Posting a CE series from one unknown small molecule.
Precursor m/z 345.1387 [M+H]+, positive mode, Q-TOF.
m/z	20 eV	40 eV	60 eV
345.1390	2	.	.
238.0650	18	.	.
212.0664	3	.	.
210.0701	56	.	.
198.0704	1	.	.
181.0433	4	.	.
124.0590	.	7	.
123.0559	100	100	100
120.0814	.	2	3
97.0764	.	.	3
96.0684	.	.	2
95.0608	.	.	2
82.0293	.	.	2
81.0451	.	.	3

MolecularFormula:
C17H20N4O2S
In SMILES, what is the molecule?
Cc1ccc(NC(=O)C2CSCN2C(=O)c2cc(C)nn2C)cc1
